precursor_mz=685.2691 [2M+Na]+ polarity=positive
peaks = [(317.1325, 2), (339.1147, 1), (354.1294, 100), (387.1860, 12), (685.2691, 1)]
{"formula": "C16H20F3NO3", "instrument": "Bruker timsTOF Pro 2", "collision_energy": "stepped 20/40/60 eV", "ccs": "255.9"}
